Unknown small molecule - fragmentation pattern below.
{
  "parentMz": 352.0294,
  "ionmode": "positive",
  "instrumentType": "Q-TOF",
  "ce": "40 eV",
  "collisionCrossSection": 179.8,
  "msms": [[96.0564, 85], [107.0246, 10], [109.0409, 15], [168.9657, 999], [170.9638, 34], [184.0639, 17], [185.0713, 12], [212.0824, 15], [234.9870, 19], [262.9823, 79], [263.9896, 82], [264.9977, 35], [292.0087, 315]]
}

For [M+H]+ the neutral molecule weighs 352.0294 - 1.0073 = 351.0221.
The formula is C14H14BrN3O3 (+0.8 ppm, RDBE 9).
Breaking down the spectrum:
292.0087 C12H11BrN3O+, loss of C2H4O2
262.9823 C11H8BrN2O+, loss of C3H7NO2
168.9657 C7H6Br+, loss of C7H9N3O3
96.0564 C4H6N3+, loss of C10H9BrO3
The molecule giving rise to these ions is n1cc(NC(=O)Cc2ccc(Br)cc2)cn1CC(=O)OC (C14H14BrN3O3).
